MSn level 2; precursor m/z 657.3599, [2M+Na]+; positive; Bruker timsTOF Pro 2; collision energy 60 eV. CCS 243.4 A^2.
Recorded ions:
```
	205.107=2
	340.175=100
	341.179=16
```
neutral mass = 317.1852
formula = C16H23N5O2
precursor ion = C32H46N10NaO4+
fragments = 340.175 C16H23N5NaO2+
smiles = CCCc1[nH]ccc1C(=O)N(C)CC1OCCC1c1ncn[nH]1
